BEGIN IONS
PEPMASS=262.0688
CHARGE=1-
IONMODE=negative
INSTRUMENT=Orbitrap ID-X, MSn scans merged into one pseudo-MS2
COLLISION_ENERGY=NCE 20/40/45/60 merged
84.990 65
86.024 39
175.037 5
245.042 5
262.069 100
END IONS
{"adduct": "[M-H]-", "candidate_formulas": "C5H13F3N5O2P (+0.7 ppm), C7H11F2N7S (-1.5 ppm), C9H9N7O3 (-2.3 ppm), C11H12F3NO3 (-3.2 ppm), C9H12ClF2N5 (+4.4 ppm); 13 CHNOPSFCl formulas within 5 ppm", "formula": "C11H12F3NO3", "fragments": "245.042 C11H8F3O3-, 86.024 C3H4NO2-, 84.990 CF3O-", "neutral_losses": "H3N (ammonia) to 245.042", "smiles": "c1cc(OC(F)(F)F)ccc1CC(C)(N)C(=O)O"}
